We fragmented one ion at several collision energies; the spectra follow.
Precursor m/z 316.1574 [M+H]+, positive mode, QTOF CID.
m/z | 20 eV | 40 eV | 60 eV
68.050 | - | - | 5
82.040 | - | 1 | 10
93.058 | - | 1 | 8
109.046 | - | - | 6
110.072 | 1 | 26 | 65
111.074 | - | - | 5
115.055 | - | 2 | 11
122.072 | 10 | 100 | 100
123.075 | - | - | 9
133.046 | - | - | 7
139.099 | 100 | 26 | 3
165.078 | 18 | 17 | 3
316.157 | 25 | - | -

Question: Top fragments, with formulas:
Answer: 165.078 C7H9N4O+
Question: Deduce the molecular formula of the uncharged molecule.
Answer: C16H18FN5O
Question: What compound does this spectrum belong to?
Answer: 3-[1-(3-fluorophenyl)cyclopropyl]-1-({5H,6H,7H-pyrrolo[2,1-c][1,2,4]triazol-3-yl}methyl)urea
Question: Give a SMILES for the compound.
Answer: O=C(NCc1nnc2n1CCC2)NC1(c2cccc(F)c2)CC1
